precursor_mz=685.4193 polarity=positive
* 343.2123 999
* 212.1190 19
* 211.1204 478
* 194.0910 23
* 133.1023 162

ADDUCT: [2M+H]+
FORMULA: C19H26N4O2
FRAGMENTS: 343.2123 C19H27N4O2+, 211.1204 C9H15N4O2+, 133.1023 C10H13+
SMILES: Cc1cc(C)cc(C(C)NC(=O)N2CCC(c3nc(C)no3)CC2)c1
NAME: N-[1-(3,5-dimethylphenyl)ethyl]-4-(3-methyl-1,2,4-oxadiazol-5-yl)piperidine-1-carboxamide
INSTRUMENT: Bruker timsTOF Pro 2
COLLISION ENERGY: 20 eV
CCS: 266.7
